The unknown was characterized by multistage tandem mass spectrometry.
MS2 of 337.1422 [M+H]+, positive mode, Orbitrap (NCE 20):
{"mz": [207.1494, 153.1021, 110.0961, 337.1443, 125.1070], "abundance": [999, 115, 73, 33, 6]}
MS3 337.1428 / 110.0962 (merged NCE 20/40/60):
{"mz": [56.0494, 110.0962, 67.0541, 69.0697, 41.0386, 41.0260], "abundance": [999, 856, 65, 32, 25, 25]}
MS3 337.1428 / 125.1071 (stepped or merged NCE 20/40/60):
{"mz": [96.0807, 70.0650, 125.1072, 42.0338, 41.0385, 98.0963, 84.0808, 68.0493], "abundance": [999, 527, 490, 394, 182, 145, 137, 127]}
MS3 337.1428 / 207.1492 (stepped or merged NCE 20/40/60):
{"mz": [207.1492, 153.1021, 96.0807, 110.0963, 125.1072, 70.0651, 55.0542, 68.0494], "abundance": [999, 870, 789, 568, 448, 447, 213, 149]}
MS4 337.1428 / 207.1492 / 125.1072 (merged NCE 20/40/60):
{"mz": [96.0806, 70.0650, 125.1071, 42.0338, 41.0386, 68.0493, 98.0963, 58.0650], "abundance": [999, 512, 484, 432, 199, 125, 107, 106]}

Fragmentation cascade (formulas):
C16H22ClN4O2+, minus C9H10ClN3O2 gives C7H12N+
C16H22ClN4O2+, minus C9H9ClN2O2 gives C7H13N2+
C16H22ClN4O2+, minus C4H3ClN2O gives C12H19N2O+, minus C5H6O gives C7H13N2+
formula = C16H21ClN4O2
smiles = O=C1C(N2CCC(Oc3ncc(Cl)cn3)CC2)CCN1C1CC1
